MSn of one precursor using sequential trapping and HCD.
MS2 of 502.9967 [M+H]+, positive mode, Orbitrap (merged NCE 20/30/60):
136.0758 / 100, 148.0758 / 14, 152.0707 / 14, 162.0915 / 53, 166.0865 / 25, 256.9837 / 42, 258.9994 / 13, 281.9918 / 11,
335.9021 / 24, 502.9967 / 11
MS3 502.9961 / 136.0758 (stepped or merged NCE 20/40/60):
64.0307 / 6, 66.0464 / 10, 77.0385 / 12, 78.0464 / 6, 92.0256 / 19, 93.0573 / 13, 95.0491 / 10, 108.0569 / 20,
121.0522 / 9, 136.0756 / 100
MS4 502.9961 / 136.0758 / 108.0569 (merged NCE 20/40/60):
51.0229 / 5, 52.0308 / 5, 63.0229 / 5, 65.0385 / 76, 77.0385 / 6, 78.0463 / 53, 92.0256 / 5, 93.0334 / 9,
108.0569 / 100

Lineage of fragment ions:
C22H21Br2N2O2+, minus C14H11Br2NO gives C8H10NO+, minus CH2N gives C7H8O+
{"formula": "C22H20Br2N2O2", "smiles": "COc1cccc(NCC(O)Cn2c3ccc(Br)cc3c3cc(Br)ccc32)c1", "name": "P7C3-OMe"}
